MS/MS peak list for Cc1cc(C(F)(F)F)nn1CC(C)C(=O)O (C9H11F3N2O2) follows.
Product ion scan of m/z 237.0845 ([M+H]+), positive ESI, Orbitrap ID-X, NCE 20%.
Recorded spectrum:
(41.0386,9.9) (69.0334,100.0) (152.9892,3.2) (184.0758,10.3) (191.0789,5.4) (219.0740,44.6) (237.0846,9.0)
